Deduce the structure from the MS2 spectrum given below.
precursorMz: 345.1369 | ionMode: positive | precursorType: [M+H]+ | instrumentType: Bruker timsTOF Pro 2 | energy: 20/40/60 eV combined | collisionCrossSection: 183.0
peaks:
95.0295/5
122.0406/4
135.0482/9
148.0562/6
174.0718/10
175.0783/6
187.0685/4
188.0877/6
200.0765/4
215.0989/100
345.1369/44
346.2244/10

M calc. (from [M+H]+): 345.1369 - 1.0073 = 344.1296 Da
Mass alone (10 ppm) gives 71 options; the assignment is C17H17FN4O3, error +3.4 ppm, RDBE 11.
Fragment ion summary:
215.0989 C13H12FN2+, loss of C4H6N2O3
200.0765 C12H9FN2+, loss of C5H9N2O3
187.0685 C11H8FN2+, loss of C6H10N2O3
95.0295 C6H4F+, loss of C11H14N4O3
The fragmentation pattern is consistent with COCc1nn(Cc2nn(-c3ccc(F)cc3)c3c2CCC3)c(=O)o1, formula C17H17FN4O3.
Isomers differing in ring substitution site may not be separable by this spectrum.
